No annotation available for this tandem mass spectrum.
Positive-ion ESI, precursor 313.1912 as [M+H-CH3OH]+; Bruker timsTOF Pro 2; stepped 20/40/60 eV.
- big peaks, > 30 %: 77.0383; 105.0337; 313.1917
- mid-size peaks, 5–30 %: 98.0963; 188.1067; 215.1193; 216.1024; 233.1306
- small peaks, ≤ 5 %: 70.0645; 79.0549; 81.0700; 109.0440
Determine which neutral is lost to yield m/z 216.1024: C6H11N
Best-fit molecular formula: C20H28N2O3
Unsaturation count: 8
What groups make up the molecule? amide, methoxy, benzene ring, piperidine
Proposed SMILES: COC1(C(C)NC(=O)C2CCN(C(=O)c3ccccc3)CC2)CCC1
